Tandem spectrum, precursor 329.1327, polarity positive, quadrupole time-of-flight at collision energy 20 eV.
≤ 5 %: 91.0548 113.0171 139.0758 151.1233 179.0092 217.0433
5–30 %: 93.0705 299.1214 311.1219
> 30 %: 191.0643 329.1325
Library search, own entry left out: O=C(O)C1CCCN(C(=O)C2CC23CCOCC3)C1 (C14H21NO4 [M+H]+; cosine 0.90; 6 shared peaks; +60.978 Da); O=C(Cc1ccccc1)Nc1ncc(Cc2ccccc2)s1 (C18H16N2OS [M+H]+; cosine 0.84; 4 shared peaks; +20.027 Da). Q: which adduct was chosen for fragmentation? [M+H]+. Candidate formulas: C10H22ClFN6OS (+1.8 ppm), C16H14F2N6 (+1.9 ppm), C18H20N2O2S (+2.7 ppm), C14H20N2O7 (-5.0 ppm), C10H16F4N6O2 (-5.1 ppm); 62 CHNOPSFCl formulas within 10 ppm. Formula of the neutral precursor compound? C18H20N2O2S. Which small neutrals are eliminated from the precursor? H2O (water) to 311.1219, CH2O (formaldehyde) to 299.1214. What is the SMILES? O=C(Nc1nc(Cc2ccccc2)cs1)C1CC12CCOCC2.
